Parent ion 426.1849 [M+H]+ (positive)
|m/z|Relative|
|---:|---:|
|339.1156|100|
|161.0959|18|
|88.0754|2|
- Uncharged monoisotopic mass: 425.1773
- What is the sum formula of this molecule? C23H27N3O3S
- What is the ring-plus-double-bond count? 12
- Give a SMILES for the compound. C(=O)(NC(=S)Nc1ccccc1C(=O)N1CCOCC1)c1ccc(C(C)(C)C)cc1
- Name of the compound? 4-tert-butyl-N-{[2-(morpholin-4-ylcarbonyl)phenyl]carbamothioyl}benzamide
- Instrument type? Orbitrap ID-X
- Collision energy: NCE 15
